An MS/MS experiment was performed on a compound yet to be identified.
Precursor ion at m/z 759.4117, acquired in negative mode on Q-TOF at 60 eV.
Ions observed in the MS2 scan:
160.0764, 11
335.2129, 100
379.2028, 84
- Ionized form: [2M-H]-
- Which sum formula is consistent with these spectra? C23H28N2O3
- Structure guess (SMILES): CC(C(=O)NCc1ccc(C(=O)O)cc1)N1CCCC(C)(c2ccccc2)C1
